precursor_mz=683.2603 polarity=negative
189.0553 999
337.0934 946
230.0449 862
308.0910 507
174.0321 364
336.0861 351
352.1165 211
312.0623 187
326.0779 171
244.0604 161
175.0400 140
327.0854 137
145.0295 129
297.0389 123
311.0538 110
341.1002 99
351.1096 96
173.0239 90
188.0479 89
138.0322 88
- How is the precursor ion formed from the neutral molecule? [M-H]-
- Exact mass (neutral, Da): 684.2683
- Which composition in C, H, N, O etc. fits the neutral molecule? C38H40N2O10
- Major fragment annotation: 336.0861 C19H14NO5-; 189.0553 C11H9O3-; 175.0400 C10H7O3-; 174.0321 C10H6O3-; 145.0295 C9H5O2-
- Class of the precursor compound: Aryltetralin lignans
- Identify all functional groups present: amide; phenol; methoxy; benzene ring
- Title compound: C38H40N2O10
- Compound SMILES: COc1cc(C2c3c(cc(OC)c(O)c3OC)C=C(C(=O)NCCc3ccc(O)cc3)C2C(=O)NCCc2ccc(O)cc2)cc(OC)c1O
- Documented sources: Monascus pilosus, Litsea hypophaea
- MS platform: Orbitrap ID-X
- Collision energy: NCE 60
